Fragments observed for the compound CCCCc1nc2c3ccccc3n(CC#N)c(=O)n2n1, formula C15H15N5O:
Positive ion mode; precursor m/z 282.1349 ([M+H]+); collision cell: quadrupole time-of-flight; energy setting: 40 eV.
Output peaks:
103.042 [6]
131.037 [4]
144.069 [6]
159.043 [8]
172.075 [2]
200.070 [100] (C10H8N4O+)
213.078 [46] (C11H9N4O+)
227.093 [7] (C12H11N4O+)
227.129 [3] (C13H15N4+)
239.081 [4] (C12H9N5O+)
282.136 [10] (C15H16N5O+)
